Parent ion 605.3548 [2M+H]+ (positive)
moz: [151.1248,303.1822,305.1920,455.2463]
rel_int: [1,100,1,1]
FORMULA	C16H22N4O2
GROUPS	amide, secondary amine, benzene ring, piperazine, imidazole
SMILES	CC1CNCCN1C(=O)CCCc1ccc2[nH]c(=O)[nH]c2c1
NAME	5-[4-(2-methylpiperazin-1-yl)-4-oxobutyl]-2,3-dihydro-1H-1,3-benzodiazol-2-one
INSTRUMENT	Bruker timsTOF Pro 2
COLLISION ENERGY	20 eV
CCS	238.8
